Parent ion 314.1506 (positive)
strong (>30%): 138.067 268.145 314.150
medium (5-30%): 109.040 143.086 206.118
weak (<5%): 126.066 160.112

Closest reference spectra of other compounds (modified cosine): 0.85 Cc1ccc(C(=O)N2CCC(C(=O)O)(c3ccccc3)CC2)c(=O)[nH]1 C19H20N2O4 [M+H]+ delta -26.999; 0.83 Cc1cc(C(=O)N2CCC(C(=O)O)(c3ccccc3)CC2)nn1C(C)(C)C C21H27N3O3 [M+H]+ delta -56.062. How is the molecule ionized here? [M+H]+. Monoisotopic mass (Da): 313.1426. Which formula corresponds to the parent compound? C17H19N3O3. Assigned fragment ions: 268.145 C16H18N3O+; 138.067 C6H8N3O+; 109.040 C5H5N2O+. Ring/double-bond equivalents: 10. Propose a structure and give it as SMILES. Cc1cc(C(=O)N2CCC(C(=O)O)(c3ccccc3)CC2)n[nH]1. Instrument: Bruker timsTOF Pro 2. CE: 20 eV. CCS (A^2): 175.2.
